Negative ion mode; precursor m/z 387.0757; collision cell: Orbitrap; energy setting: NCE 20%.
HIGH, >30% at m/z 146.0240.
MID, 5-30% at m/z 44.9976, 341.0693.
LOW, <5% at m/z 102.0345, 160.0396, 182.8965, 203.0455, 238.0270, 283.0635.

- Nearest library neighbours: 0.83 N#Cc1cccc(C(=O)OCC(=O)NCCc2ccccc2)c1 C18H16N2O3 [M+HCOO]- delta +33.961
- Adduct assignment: [M+HCOO]-
- Calc. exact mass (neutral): 342.0771
- Candidate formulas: C12H18F3N2O2PS (-1.1 ppm), C18H15ClN2O3 (+1.1 ppm), C12H16F2O9 (+3.7 ppm); 53 CHNOPSFCl formulas within 5 ppm
- what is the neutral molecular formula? C18H15ClN2O3
- Name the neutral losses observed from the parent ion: CH2O2 (formic acid from the adduct) to 341.0693
- Hydrogen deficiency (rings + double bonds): 12
- Substructure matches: ester, amide, nitrile, benzene ring, aryl chloride
- Assigned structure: N#Cc1ccc(C(=O)OCC(=O)NCCc2ccc(Cl)cc2)cc1
